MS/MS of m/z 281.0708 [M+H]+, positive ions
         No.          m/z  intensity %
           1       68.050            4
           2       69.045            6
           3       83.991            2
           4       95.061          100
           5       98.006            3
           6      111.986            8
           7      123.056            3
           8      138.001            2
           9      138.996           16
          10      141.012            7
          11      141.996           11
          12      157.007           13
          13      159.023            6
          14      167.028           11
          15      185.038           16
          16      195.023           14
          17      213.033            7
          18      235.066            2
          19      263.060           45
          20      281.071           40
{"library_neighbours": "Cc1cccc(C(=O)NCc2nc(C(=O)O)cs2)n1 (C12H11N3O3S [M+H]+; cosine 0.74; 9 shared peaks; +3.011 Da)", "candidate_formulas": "C11H10ClFN6 (-1.5 ppm), C11H12N4O3S (+1.8 ppm), C10H17ClN2O3S (-4.7 ppm), C10H14ClF5O (-6.5 ppm), C5H12ClF3N6O2 (-9.7 ppm); 42 CHNOPSFCl formulas within 10 ppm", "formula": "C11H12N4O3S", "precursor_ion": "C11H13N4O3S+", "fragments": "263.060 C11H11N4O2S+; 195.023 C8H7N2O2S+; 185.038 C7H9N2O2S+; 138.996 C5H3N2OS+; 95.061 C5H7N2+", "groups": "carboxylic acid, amide, pyrazole, thiazole", "smiles": "CC(C(=O)NCc1nc(C(=O)O)cs1)n1cccn1", "instrument": "Bruker timsTOF Pro 2", "collision_energy": "20/40/60 eV combined", "ccs": "154.1"}
